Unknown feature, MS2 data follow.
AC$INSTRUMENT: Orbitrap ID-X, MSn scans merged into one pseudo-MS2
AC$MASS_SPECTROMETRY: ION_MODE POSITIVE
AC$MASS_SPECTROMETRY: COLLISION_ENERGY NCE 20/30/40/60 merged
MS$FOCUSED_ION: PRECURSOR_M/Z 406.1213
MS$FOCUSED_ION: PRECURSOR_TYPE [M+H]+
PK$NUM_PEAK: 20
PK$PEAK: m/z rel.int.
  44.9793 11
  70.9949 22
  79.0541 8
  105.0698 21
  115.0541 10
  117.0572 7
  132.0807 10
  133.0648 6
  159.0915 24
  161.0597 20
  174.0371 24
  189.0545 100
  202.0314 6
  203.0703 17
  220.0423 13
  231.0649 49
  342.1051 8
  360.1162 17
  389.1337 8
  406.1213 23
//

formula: C22H19N3O3S
smiles: O=C(Cc1csc(-c2ccccc2)n1)NC(Cc1c[nH]c2ccccc12)C(=O)O
